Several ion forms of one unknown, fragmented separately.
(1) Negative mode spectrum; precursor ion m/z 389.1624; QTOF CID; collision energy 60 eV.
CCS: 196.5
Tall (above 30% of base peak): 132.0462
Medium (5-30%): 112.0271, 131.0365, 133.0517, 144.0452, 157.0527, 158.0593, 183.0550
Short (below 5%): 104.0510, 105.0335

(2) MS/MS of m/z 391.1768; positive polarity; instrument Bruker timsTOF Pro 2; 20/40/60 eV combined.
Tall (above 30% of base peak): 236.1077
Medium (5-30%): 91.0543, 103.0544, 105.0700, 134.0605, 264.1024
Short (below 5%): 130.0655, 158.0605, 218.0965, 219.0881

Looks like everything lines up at 390.1697 from 389.1624 as [M-H]-, 390.1695 from 391.1768 as [M+H]+ neutral.
Elemental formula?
C22H22N4O3
Major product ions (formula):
from the [M+H]+ precursor, 264.1024 C17H14NO2+, 236.1077 C16H14NO+, 134.0605 C8H8NO+, 103.0544 C8H7+, 91.0543 C7H7+
Compound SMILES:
c1ccc2c(c1)CN(C(Cc1ccccc1)C(=O)NC(C)c1nc(C)no1)C2=O
